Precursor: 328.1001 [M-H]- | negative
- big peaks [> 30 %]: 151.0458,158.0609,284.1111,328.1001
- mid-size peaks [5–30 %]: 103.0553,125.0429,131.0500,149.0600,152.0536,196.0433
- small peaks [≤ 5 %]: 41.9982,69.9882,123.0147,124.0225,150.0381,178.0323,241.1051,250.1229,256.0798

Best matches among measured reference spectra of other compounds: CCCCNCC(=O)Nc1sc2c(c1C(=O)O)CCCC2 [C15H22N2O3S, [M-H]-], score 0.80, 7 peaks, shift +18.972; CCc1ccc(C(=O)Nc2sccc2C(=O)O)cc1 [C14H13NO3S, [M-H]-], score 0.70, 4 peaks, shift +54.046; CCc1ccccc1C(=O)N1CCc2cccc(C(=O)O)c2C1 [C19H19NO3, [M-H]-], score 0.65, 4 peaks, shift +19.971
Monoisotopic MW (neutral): 329.1086
Give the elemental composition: C18H19NO3S
Fragment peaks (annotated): 284.1111 C17H18NOS-; 196.0433 C9H10NO2S-; 152.0536 C8H10NS-; 151.0458 C8H9NS-; 131.0500 C9H7O-
Functional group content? carboxylic acid; amide; benzene ring; thiophene
Q: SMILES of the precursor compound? O=C(CCc1ccccc1)Nc1sc2c(c1C(=O)O)CCCC2
Which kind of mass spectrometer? Orbitrap ID-X, MSn scans merged into one pseudo-MS2
Which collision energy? NCE 20/30/40/60 merged
